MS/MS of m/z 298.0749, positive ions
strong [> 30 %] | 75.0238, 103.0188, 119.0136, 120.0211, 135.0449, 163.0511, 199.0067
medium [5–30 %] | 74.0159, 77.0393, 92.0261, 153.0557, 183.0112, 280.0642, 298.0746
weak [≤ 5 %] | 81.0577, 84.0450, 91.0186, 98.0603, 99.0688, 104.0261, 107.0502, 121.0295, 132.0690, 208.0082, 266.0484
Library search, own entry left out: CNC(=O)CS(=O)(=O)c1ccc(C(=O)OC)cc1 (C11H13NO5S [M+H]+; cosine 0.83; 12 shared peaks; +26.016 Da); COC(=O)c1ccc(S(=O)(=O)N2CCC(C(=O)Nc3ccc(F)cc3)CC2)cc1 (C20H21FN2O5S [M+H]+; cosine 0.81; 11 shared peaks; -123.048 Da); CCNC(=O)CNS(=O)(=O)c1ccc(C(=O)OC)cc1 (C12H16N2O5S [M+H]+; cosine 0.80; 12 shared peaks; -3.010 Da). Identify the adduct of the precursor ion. [M+H]+. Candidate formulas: C13H15NO5S (+1.8 ppm), C10H16FNO6S (-2.1 ppm), C11H17F2NO2S2 (+2.5 ppm), C8H16ClF4N3S (-4.5 ppm); 45 CHNOPSFCl formulas within 10 ppm. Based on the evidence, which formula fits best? C13H15NO5S. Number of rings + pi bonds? 7. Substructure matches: ester; amide; sulfone; methoxy; benzene ring. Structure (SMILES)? COC(=O)c1ccc(S(=O)(=O)CC(=O)NC2CC2)cc1. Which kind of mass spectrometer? Bruker timsTOF Pro 2. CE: stepped 20/40/60 eV. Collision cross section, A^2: 169.3.
